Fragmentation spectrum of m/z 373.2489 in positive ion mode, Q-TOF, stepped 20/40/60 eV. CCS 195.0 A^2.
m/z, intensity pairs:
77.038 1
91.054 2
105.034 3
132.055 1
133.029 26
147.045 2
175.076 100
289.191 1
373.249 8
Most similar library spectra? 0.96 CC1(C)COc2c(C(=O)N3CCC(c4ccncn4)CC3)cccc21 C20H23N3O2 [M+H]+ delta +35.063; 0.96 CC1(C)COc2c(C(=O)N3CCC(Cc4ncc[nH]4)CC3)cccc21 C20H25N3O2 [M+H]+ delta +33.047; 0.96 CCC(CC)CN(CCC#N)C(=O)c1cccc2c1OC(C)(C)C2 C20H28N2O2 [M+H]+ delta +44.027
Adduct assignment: [M+H]+
Which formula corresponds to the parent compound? C22H32N2O3
Formula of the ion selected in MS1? C22H33N2O3+
Fragment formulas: 175.076 C11H11O2+; 133.029 C8H5O2+; 105.034 C7H5O+
Signature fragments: 105.034 = benzoyl
Translate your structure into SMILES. CC1CN(C(=O)C(C)(C)C)CC(C)N1C(=O)c1cccc2c1OCC2(C)C
Substance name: 1-[4-(3,3-dimethyl-2,3-dihydro-1-benzofuran-7-carbonyl)-3,5-dimethylpiperazin-1-yl]-2,2-dimethylpropan-1-one
